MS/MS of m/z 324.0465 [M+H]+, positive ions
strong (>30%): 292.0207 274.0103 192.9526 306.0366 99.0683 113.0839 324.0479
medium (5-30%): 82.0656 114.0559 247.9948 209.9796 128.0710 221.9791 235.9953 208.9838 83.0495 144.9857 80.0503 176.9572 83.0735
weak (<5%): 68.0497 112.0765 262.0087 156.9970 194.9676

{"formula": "C12H15ClFNO4S", "fragments": "292.0207 C11H12ClFNO3S+, 274.0103 C11H10ClFNO2S+, 192.9526 C6H3ClFO2S+", "groups": "alcohol, methoxy, sulfonamide, benzene ring, pyrrolidine, aryl fluoride, aryl chloride", "name": "[(2S,4R)-1-(2-chloro-4-fluorobenzenesulfonyl)-4-methoxypyrrolidin-2-yl]methanol", "smiles": "COC1CC(CO)N(S(=O)(=O)c2ccc(F)cc2Cl)C1", "instrument": "Bruker timsTOF Pro 2", "collision_energy": "20 eV", "ccs": "158.9"}
